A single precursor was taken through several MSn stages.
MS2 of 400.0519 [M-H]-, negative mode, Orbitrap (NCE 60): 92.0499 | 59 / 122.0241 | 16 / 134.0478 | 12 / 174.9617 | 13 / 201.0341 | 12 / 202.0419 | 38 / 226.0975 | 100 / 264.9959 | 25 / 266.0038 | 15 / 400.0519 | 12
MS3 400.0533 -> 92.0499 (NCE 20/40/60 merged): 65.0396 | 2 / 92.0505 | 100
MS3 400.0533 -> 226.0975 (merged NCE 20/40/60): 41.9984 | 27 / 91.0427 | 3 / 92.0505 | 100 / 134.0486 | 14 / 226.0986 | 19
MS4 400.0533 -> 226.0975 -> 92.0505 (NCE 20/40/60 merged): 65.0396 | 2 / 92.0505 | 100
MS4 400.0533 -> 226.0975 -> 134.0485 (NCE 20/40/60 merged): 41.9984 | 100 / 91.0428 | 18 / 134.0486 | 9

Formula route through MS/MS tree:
C19H15ClN3O3S- -(C13H9ClN2O3S)-> C6H6N-
C19H15ClN3O3S- -(C6H3ClO2S)-> C13H12N3O- -(C7H6N2O)-> C6H6N-
C19H15ClN3O3S- -(C6H3ClO2S)-> C13H12N3O- -(C6H6N)-> C7H6N2O-
From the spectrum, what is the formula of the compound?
C19H16ClN3O3S
Structure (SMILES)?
c1cccc(CNC(=O)c2ccc(NS(=O)(=O)c3cccc(Cl)c3)cc2)n1
